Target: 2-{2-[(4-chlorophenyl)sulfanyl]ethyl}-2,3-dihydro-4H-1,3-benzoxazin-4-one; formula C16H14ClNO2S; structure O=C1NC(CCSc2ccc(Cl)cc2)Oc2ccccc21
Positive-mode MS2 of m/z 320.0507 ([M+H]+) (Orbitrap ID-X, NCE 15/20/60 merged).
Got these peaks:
tall (over 30%): 121.028 [C7H5O2+], 156.987 [C7H6ClS+], 183.003 [C9H8ClS+], 200.029 [C9H11ClNS+]
medium (5 to 30%): 44.979 [CHS+], 56.049 [C3H6N+], 138.055 [C7H8NO2+], 148.034 [C9H8S+]
